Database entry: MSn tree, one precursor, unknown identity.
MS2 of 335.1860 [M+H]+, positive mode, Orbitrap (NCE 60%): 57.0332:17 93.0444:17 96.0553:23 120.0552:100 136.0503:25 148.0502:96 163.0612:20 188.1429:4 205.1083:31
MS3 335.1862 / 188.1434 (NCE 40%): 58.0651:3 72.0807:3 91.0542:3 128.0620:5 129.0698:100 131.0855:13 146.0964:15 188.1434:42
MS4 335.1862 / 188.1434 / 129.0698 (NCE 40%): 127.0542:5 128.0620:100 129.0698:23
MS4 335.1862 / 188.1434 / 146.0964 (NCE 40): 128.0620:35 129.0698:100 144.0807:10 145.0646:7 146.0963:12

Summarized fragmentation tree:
C20H23N4O+, minus C7H5N3O gives C13H18N+, minus C3H9N gives C10H9+
C20H23N4O+, minus C7H5N3O gives C13H18N+, minus C3H6 gives C10H12N+
Formula: C20H22N4O. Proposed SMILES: CCCN(C(=O)c1ccc2nncn2c1)C1CCc2ccccc2C1.
